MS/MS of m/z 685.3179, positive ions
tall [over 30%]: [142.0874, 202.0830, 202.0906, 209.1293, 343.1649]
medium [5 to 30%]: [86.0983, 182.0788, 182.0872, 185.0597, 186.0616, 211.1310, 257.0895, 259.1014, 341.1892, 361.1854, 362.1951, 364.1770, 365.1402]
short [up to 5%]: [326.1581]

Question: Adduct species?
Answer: [2M+H]+
Question: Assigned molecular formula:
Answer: C17H21F3N2O2
Question: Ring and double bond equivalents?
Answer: 7
Question: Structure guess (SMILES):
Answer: CCC(C)C(=O)NCC(=O)NC1CC1c1ccccc1C(F)(F)F
Question: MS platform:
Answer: Bruker timsTOF Pro 2
Question: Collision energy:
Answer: 40 eV
Question: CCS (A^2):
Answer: 248.2
